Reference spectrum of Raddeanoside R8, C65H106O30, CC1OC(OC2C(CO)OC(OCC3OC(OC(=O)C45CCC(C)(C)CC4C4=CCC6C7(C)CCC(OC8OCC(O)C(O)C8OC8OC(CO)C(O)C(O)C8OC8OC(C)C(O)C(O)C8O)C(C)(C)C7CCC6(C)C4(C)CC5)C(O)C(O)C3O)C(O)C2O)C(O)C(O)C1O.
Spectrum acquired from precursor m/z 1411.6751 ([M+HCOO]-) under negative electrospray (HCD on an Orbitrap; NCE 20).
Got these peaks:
Ion m/z|Relative|ion
101.024|48|C4H5O3-
161.045|63|C6H9O5-
469.158|100|
